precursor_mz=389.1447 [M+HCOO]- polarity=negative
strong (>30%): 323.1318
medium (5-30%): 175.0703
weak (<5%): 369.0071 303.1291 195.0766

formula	C15H19F3N4O2
fragments	323.1318 C15H17F2N4O2-
rdbe	7
smiles	CC(NC(=O)N1CCN(C(=O)CC(F)(F)F)CC1)c1ccccn1
name	N-[1-(pyridin-2-yl)ethyl]-4-(3,3,3-trifluoropropanoyl)piperazine-1-carboxamide
instrument	Bruker timsTOF Pro 2
collision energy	20 eV
ccs	200.6
